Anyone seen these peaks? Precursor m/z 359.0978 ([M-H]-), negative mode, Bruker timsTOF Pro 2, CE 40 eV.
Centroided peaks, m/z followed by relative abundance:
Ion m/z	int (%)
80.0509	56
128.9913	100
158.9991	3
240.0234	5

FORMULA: C16H19ClF2N2O3
SMILES: N1(C(=O)NC2CCOC2c2ccc(Cl)c(F)c2)CCC(F)(CO)C1
